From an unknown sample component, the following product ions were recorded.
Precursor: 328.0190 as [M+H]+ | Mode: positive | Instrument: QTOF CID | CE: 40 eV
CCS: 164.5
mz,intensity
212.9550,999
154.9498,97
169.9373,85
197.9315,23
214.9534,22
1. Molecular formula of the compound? C13H14BrNO4
2. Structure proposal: COc1cc(Br)ccc1C(=O)N1CCC(C(=O)O)C1
